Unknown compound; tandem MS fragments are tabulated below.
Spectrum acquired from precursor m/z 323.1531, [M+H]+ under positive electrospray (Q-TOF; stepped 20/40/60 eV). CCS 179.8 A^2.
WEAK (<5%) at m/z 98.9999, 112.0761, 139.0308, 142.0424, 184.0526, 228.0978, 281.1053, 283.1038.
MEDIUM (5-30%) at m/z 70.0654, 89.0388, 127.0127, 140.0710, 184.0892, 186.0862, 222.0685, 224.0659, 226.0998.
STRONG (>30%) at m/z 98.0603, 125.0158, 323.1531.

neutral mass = 322.1448
precursor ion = C17H24ClN2O2+
fragments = 184.0892 C10H15ClN+; 125.0158 C7H6Cl+; 98.0603 C5H8NO+
diagnostic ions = 125.0158 = chlorobenzyl
formula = C17H23ClN2O2
rdbe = 7
groups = amide, lactam, benzene ring, aryl chloride
smiles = CC(C)N(Cc1cccc(Cl)c1)C(=O)CC1CCCC(=O)N1
name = N-[(3-chlorophenyl)methyl]-2-(6-oxopiperidin-2-yl)-N-(propan-2-yl)acetamide
